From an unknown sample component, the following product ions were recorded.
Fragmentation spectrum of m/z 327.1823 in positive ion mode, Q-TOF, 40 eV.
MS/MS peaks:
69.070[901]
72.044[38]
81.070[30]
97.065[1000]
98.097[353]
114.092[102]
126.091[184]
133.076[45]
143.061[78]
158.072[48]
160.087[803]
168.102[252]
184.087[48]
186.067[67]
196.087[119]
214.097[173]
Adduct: [M+H]+
Fragments: 160.087 C9H10N3+, 97.065 C6H9O+, 69.070 C5H9+
Formula: C18H22N4O2
Smiles: O=C(CCNC(=O)C1CCCC1)Nc1cccc(-c2ccn[nH]2)c1
